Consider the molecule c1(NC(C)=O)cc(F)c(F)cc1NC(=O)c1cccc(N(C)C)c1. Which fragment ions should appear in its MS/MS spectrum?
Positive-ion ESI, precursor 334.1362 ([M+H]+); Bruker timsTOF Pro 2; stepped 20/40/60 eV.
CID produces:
<pre>
• 77.0391 : 6
• 79.0546 : 4
• 91.0548 : 4
• 92.0565 : 3
• 104.0506 : 3
• 105.0579 : 8
• 120.0814 : 45
• 148.0765 : 100
</pre>
Collision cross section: 170.7
